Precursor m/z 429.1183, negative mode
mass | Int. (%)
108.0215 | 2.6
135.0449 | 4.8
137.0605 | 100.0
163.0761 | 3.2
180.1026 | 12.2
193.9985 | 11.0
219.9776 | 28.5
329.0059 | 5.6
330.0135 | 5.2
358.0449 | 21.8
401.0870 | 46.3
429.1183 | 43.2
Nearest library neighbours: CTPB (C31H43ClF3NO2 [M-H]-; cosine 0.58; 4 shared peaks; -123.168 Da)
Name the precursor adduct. [M-H]-
Formulas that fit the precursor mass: C22H22O9 (-1.9 ppm), C12H23ClF4N4O6 (+3.1 ppm), C20H22ClF3N2O3 (-3.6 ppm), C16H20F2N6O4S (+4.9 ppm); 126 CHNOPSFCl formulas within 5 ppm
Proposed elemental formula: C20H22ClF3N2O3
State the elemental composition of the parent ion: C20H21ClF3N2O3-
Fragment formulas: 401.0870 C18H17ClF3N2O3-, 219.9776 C8H2ClF3NO-, 137.0605 C8H9O2-
Sum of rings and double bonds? 9
Molecular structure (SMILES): CCOc1cccc(OCCN(C)C)c1C(=O)Nc1ccc(Cl)c(C(F)(F)F)c1
Instrument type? Orbitrap ID-X
Collision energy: NCE 30
